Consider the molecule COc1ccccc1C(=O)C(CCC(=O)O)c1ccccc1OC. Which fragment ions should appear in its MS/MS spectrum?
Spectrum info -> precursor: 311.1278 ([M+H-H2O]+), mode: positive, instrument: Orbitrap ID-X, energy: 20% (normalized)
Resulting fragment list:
# mass, RelativeIntensity
119.0488, 8
121.0646, 9
135.0439, 21
137.0597, 7
147.0804, 4
175.0754, 100
185.0596, 5
203.0706, 12
265.1219, 98
275.1061, 3
283.1337, 4
293.1175, 18
311.1281, 5
